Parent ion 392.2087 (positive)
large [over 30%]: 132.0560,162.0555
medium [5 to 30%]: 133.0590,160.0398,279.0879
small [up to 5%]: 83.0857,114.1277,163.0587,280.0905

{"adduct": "[M+H]+", "neutral_mass": "391.2008", "formula": "C22H25N5O2", "fragments": "279.0879 C15H11N4O2+, 162.0555 C9H8NO2+, 160.0398 C9H6NO2+, 132.0560 C7H6N3+, 83.0857 C6H11+", "rdbe": "13", "smiles": "N(C)(C(=O)c1ccccc1C(=O)NCc1nnc2ccccn12)C1CCCCC1", "instrument": "Bruker timsTOF Pro 2", "collision_energy": "40 eV", "ccs": "193.8"}
